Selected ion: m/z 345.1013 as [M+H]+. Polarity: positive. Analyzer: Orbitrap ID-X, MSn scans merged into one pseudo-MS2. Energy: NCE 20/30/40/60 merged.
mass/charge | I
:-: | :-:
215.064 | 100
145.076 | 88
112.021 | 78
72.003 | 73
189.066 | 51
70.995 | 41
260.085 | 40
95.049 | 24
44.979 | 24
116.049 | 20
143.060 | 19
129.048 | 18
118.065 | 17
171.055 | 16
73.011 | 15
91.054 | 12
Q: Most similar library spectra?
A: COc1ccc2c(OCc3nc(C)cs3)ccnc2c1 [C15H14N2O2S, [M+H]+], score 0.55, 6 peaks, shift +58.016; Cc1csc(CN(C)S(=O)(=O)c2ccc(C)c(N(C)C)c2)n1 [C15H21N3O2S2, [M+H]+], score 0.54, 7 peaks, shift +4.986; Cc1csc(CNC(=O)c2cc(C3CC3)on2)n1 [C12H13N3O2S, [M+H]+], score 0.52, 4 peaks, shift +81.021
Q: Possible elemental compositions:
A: C16H16N4O3S (-0.8 ppm), C15H24Cl2F2S (-1.0 ppm), C11H17ClN8OS (+1.6 ppm), C12H19ClF2N2O5 (-3.0 ppm), C11H19F3N4OS2 (-3.5 ppm); 46 CHNOPSFCl formulas within 5 ppm
Q: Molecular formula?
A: C16H16N4O3S
Q: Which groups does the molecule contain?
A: carboxylic acid; amide; aniline nitrogen; benzene ring; thiazole
Q: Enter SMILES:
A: Cc1csc(CNC(=O)C2CC(C(=O)O)=NN2c2ccccc2)n1
